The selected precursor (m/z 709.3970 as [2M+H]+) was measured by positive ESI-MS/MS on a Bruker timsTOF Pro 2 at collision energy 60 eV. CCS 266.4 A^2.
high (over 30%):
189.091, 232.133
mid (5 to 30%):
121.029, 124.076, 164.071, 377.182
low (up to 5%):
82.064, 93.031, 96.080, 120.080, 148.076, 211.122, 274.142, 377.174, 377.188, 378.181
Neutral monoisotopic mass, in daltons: 354.1943. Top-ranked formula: C21H26N2O3. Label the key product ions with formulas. 232.133 C14H18NO2+; 189.091 C12H13O2+; 124.076 C7H10NO+. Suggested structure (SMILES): c1cc(C2COCCN2C(=O)c2cccc(OC3CCCC3)c2)n(C)c1. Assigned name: 4-[3-(cyclopentyloxy)benzoyl]-3-(1-methyl-1H-pyrrol-2-yl)morpholine.
